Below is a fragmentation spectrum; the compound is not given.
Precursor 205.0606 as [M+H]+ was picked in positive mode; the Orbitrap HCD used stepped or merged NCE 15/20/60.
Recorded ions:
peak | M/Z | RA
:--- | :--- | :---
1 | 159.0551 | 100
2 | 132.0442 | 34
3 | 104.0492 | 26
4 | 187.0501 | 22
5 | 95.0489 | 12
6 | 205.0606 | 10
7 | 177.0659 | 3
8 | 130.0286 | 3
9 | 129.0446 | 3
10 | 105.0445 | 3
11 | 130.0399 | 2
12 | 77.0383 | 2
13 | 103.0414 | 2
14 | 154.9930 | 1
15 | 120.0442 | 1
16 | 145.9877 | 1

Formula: C10H8N2O3
Smiles: c12ccccc1cnn(CC(=O)O)c2=O
